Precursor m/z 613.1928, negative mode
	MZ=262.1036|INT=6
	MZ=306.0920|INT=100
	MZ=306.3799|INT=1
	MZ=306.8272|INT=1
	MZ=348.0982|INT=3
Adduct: [2M-H]-
Formula: C14H17N3O3S
Precursor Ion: C28H33N6O6S2-
Rdbe: 8
Instrument: Bruker timsTOF Pro 2
Collision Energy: 40 eV
Ccs: 245.4
